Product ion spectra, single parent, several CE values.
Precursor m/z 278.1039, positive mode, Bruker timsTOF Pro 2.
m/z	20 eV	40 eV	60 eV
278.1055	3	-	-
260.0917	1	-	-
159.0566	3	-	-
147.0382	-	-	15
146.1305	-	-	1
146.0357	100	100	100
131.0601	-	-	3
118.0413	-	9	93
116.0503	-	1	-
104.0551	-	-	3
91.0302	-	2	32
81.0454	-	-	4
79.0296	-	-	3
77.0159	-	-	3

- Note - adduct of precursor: [M+H]+
- Give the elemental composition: C15H11N5O
- Structural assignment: O=C(Nc1cccc2[nH]ccc12)c1cnn2cccnc12
